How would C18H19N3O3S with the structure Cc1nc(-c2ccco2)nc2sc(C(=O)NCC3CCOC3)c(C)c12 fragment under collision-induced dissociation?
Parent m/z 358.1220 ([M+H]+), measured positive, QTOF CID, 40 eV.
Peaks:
358.1226   100% C18H20N3O3S+
229.0434   65% C12H9N2OS+
257.0382   61% C13H9N2O2S+
203.0643   26% C11H11N2S+
330.1278   24% C17H20N3O2S+
231.0557   22%
201.0486   21% C11H9N2S+
274.0643   4% C13H12N3O2S+
286.0653   4% C14H12N3O2S+
136.0224   3%
188.0404   3% C10H8N2S+
246.0705   3% C12H12N3OS+
259.0337   3%
259.0519   2%
228.0350   2% C12H8N2OS+
